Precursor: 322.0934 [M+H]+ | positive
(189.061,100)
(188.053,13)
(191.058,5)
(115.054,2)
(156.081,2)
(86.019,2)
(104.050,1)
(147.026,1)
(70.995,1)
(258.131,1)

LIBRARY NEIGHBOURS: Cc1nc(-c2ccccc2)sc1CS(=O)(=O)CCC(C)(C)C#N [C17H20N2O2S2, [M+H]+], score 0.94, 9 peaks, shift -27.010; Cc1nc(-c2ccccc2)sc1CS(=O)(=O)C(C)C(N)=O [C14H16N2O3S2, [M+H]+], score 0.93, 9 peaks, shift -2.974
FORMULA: C16H19NO2S2
SMILES: Cc1nc(-c2ccccc2)sc1CS(=O)(=O)C1CCCC1
INSTRUMENT: Bruker timsTOF Pro 2
COLLISION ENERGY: 40 eV
CCS: 176.6
